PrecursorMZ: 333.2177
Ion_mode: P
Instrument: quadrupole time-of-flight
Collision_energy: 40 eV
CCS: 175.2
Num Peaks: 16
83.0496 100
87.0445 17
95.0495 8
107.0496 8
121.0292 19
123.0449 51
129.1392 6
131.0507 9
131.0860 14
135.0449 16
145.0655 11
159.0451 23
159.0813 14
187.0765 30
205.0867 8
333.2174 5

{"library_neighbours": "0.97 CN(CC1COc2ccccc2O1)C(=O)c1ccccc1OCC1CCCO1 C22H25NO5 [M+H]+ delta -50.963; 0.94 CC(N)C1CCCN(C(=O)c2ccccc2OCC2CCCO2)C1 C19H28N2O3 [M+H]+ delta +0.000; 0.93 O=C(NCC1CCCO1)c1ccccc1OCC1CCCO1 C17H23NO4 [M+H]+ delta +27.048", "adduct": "[M+H]+", "neutral_mass": "332.2100", "formula": "C19H28N2O3", "fragments": "187.0765 C12H11O2+, 159.0451 C10H7O2+, 135.0449 C8H7O2+, 131.0860 C10H11+, 123.0449 C7H7O2+, 121.0292 C7H5O2+, 87.0445 C4H7O2+, 83.0496 C5H7O+", "rdbe": "7", "groups": "amide; secondary amine; benzene ring; piperidine", "smiles": "CNCC1CCCN(C(=O)c2ccccc2OCC2CCCO2)C1"}
